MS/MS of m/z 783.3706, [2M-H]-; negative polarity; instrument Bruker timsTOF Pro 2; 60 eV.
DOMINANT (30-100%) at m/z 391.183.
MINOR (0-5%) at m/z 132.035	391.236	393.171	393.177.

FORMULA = C19H28N4O3S
